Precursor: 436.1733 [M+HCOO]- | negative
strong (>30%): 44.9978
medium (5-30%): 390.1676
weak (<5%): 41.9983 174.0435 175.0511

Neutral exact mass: 391.1757. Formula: C20H21N7O2. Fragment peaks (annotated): 390.1676 C20H20N7O2-; 174.0435 C9H6N2O2-. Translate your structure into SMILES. N1(c2ccccc2)C(=O)CN(C2CCN(c3ncnc4ncn(C)c34)CC2)C1=O. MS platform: Orbitrap ID-X. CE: merged NCE 15/20/60.
